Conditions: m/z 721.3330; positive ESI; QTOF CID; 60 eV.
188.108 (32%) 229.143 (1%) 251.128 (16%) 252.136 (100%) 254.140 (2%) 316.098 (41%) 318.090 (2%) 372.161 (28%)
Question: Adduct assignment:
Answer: [2M+Na]+
Question: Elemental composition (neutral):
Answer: C19H27NO3S
Question: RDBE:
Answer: 7
Question: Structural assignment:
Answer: N(C(=O)CC1=CCCCC1)c1cccc(CS(=O)(=O)C(C)(C)C)c1
